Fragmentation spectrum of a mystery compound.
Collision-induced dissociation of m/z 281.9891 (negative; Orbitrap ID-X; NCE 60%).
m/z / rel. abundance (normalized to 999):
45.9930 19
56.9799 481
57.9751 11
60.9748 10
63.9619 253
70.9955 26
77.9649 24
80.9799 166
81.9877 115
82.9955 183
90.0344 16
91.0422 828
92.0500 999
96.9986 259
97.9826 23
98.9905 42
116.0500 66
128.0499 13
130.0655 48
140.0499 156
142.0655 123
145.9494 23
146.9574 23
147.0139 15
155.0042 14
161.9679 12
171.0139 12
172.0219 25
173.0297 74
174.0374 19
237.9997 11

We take [M-H]-, so the intact neutral weighs 281.9891 + 1.0073 = 282.9964 Da.
Candidates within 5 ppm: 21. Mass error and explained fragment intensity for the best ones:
C6H10ClN5O2S2 -0.2 ppm, 86%
C8H7F2NO6S +0.6 ppm, 87%
C11H9NO4S2 -3.3 ppm, 100%
C11H6FNO5S +4.6 ppm, 61%
Formula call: C11H9NO4S2 | -3.3 ppm | RDBE 8
Consistent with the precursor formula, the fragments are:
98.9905 C4H3OS-, loss of C7H5NO3S
92.0500 C6H6N-, loss of C5H2O4S2
91.0422 C6H5N-, loss of C5H3O4S2
82.9955 C4H3S-, loss of C7H5NO4S
81.9877 C4H2S-, loss of C7H6NO4S
80.9799 C4HS-, loss of C7H7NO4S
63.9619 O2S-, loss of C11H8NO2S
Assign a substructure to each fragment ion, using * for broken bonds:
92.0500 *Nc1ccccc1
91.0422 *Nc1ccccc1
82.9955 *c1csc(*)c1
81.9877 *c1csc(*)c1
Output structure O=C(O)c1cc(S(=O)(=O)Nc2ccccc2)cs1, formula C11H9NO4S2.
